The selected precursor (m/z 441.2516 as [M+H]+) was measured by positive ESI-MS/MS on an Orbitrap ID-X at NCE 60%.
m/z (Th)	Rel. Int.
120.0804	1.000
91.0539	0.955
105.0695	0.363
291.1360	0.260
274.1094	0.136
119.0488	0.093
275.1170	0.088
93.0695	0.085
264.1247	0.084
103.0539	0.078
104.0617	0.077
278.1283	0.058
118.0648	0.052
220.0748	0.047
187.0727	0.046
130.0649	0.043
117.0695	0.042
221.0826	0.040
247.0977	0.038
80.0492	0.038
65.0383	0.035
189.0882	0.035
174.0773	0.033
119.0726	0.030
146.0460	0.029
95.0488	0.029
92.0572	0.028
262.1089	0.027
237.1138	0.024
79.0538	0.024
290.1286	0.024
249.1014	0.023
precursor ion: C25H29N8+
fragments: 120.0804 C8H10N+, 105.0695 C8H9+, 91.0539 C7H7+
formula: C25H28N8
smiles: NCc1cccc(CNc2ncnc3c(N4CCN(Cc5ccccc5)CC4)ncnc23)c1
